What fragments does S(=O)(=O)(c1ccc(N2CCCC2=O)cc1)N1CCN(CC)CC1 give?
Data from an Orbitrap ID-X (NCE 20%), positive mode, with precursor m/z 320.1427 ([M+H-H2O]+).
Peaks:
Peak m/z & intensity & ion \\
220.0427 & 100 & C11H10NO2S+ \\
320.1429 & 59 & C16H22N3O2S+ \\
101.1069 & 28 & C5H13N2+ \\
155.0271 & 9 & C6H7N2OS+ \\
110.9895 & 9 & C5H3OS+ \\
139.0324 & 5 & C6H7N2S+ \\
136.0392 & 4 &  \\
